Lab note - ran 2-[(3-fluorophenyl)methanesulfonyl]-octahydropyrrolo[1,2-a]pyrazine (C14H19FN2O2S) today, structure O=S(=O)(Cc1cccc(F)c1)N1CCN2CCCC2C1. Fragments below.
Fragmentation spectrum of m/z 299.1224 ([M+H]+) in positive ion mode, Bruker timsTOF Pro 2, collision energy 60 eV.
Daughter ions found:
**30-100%** 109.046
**5-30%** 83.030; 84.082
**0-5%** 82.066; 89.040; 96.082
